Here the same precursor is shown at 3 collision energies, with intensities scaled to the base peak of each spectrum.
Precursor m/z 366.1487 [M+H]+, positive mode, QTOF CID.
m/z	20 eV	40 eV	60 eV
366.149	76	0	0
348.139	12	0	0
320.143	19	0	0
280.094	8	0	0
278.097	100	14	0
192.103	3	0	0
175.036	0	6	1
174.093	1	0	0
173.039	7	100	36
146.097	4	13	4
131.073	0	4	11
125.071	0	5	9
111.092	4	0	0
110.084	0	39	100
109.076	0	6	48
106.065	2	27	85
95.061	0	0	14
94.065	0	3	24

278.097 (C13H16N3O2S+) dominates at low energy and 110.084 (C6H10N2+) at high energy.
1. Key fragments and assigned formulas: 348.139 C17H22N3O3S+; 320.143 C16H22N3O2S+; 278.097 C13H16N3O2S+; 146.097 C10H12N+; 131.073 C9H9N+; 110.084 C6H10N2+; 109.076 C6H9N2+; 106.065 C7H8N+
2. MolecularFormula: C17H23N3O4S
3. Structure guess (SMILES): CCC(Cc1ccc(NS(=O)(=O)c2c(C)nn(C)c2C)cc1)C(=O)O
